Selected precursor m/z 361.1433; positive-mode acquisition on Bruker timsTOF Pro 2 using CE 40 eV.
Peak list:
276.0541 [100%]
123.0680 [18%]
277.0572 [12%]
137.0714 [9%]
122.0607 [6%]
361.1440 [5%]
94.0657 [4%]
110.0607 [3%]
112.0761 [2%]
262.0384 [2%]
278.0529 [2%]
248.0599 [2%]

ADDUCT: [M+H]+
FORMULA: C18H21ClN4O2
SMILES: COc1cc(CNc2ncc(C(=O)N3CCCCC3)cc2Cl)ccn1
